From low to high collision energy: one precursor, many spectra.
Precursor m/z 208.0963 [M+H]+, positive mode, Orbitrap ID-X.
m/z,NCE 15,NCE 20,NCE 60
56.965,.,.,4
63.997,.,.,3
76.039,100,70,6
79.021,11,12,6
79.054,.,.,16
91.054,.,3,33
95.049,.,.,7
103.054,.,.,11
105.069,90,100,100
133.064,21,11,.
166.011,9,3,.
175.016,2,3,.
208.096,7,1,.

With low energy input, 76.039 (C2H6NO2+) is the prominent product ion; with high energy input, 105.069 (C8H9+) is.
- Main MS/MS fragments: 133.064 C9H9O+; 105.069 C8H9+; 103.054 C8H7+; 91.054 C7H7+; 79.054 C6H7+; 76.039 C2H6NO2+
- Elemental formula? C11H13NO3
- 2D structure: O=C(O)CNC(=O)CCc1ccccc1
- Identified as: Phenylpropionylglycine
